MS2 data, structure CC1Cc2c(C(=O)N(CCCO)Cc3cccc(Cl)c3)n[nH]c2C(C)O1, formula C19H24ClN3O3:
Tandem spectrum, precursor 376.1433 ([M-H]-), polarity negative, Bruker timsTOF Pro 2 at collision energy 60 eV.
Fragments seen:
strong (>30%): 102.035 [C7H4N-] 107.061 [C6H7N2-]
medium (5-30%): 91.018 105.046 [C6H5N2-] 106.043 134.048 135.056 [C7H7N2O-] 237.092 257.048 [C14H10ClN2O-]
weak (<5%): 109.040 [C5H5N2O-] 174.070 188.082 [C10H10N3O-] 210.079 221.060 245.047 [C13H10ClN2O-] 274.078
CCS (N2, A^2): 197.0
